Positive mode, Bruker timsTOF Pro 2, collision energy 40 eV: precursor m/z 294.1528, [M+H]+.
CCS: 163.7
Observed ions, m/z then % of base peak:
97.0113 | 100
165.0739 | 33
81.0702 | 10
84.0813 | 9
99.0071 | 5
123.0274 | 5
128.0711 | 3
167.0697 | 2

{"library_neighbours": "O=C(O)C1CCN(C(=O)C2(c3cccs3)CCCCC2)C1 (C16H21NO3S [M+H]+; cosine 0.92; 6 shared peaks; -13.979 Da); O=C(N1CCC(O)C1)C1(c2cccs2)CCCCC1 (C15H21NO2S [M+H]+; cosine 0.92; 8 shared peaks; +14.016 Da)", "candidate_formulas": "C9H23N7S2 (-0.4 ppm), C16H23NO2S (+2.0 ppm), C13H22ClF2N3 (-5.1 ppm), C13H21F2NO4 (+5.7 ppm), C8H19F4N5O2 (-6.7 ppm); 14 CHNOPSFCl formulas within 10 ppm", "formula": "C16H23NO2S", "groups": "amide, alcohol, piperidine, thiophene", "smiles": "O=C(N1CCC(O)CC1)C1(c2cccs2)CCCCC1"}
